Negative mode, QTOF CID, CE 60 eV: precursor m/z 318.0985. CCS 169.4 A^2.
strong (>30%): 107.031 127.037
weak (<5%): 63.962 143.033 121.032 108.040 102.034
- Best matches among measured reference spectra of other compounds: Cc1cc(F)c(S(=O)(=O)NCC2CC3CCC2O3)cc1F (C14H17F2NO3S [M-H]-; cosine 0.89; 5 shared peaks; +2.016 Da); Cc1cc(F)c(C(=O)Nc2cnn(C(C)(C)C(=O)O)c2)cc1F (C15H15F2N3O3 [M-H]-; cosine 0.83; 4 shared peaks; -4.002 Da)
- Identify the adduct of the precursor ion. [M-H]-
- What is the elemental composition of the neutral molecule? C14H19F2NO3S
- Precursor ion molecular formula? C14H18F2NO3S-
- Exercise: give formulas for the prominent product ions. 127.037 C7H5F2-
- Putative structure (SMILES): Cc1cc(F)c(S(=O)(=O)NC(C)CC2CCOC2)cc1F
- What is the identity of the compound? 2,5-difluoro-4-methyl-N-[1-(oxolan-3-yl)propan-2-yl]benzene-1-sulfonamide
